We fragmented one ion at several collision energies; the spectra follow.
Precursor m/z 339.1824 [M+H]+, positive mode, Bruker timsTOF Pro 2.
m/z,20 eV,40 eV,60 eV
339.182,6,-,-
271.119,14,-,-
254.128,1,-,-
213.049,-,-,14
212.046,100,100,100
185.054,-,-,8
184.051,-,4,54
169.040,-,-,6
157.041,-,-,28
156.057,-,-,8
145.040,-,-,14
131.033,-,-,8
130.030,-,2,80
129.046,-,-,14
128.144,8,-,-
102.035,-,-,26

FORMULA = C19H22N4O2
SMILES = CC1CC1CN(C(=O)c1c[nH]n2c1nc(=O)c1ccccc12)C(C)C
